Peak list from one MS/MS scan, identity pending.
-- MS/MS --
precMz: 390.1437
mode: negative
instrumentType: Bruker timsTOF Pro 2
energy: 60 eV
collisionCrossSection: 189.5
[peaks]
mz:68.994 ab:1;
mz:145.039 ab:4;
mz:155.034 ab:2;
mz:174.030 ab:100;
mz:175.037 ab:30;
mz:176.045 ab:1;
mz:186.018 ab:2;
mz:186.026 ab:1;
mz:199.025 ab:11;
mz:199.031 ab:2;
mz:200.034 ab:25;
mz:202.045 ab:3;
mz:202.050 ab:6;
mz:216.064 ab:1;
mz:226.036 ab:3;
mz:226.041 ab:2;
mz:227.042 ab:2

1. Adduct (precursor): [M-H]-
2. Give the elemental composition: C20H20F3N3O2
3. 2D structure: FC(F)(F)c1cc(O)cc(CN(Cc2nnc(-c3ccccc3)o2)C(C)C)c1
